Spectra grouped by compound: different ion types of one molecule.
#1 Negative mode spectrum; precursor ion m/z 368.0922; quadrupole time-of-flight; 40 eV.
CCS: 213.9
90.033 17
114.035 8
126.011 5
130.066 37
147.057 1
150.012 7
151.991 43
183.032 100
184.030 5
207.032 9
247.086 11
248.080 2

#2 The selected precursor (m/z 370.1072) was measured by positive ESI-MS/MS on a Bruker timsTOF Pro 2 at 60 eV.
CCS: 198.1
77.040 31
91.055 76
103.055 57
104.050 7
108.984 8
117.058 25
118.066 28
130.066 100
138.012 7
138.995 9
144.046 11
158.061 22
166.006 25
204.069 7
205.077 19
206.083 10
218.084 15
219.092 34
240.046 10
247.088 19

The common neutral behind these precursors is 369.0995 from 368.0922 as [M-H]-; 369.0999 from 370.1072 as [M+H]+.
Question: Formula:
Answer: C18H16ClN5O2
Question: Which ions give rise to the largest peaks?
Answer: from the [M-H]- precursor, 183.032 C9H3N4O-, 151.991 C7H3ClNO-, 150.012 C8H5ClN-, 114.035 C8H4N-, 90.033 C6H4N-
Question: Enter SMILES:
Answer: CNC(=O)c1ccc(Cl)c(NC(=O)c2cn(-c3cccc(C)c3)nn2)c1
